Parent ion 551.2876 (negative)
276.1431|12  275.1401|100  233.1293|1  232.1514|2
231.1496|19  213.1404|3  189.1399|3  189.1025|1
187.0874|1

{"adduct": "[2M-H]-", "formula": "C15H20N2O3", "precursor_ion": "C30H39N4O6-", "fragments": "275.1401 C15H19N2O3-, 231.1496 C14H19N2O-", "rdbe": "7", "name": "2-(5-acetamido-1,2,3,4-tetrahydroisoquinolin-2-yl)butanoic acid", "smiles": "CCC(C(=O)O)N1CCc2c(cccc2NC(C)=O)C1", "instrument": "Bruker timsTOF Pro 2", "collision_energy": "20/40/60 eV combined", "ccs": "237.4"}
